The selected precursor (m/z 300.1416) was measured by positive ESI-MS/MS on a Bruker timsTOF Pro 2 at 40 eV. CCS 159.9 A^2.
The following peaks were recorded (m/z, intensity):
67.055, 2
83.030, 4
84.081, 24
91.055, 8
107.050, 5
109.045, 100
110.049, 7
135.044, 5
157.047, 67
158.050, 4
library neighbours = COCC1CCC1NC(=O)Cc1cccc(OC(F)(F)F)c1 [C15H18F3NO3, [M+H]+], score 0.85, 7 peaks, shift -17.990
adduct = [M+H]+
formula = C15H19F2NO3
fragments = 157.047 C8H7F2O+, 135.044 C8H7O2+, 107.050 C7H7O+, 84.081 C5H10N+
name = 2-[2-(difluoromethoxy)phenyl]-N-[(1R,2S)-2-(methoxymethyl)cyclobutyl]acetamide
smiles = COCC1CCC1NC(=O)Cc1ccccc1OC(F)F
